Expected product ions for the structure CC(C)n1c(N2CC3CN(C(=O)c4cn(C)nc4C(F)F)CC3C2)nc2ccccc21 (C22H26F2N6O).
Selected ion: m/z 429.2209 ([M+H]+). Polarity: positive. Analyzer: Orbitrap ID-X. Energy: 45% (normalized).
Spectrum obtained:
W (≤ 5 %)	109.076; 159.091; 206.092; 280.120
M (5–30 %)	141.045; 209.082; 238.108; 254.103; 266.103; 304.119; 319.167; 387.174; 429.221
S (> 30 %)	159.036; 347.161; 389.208
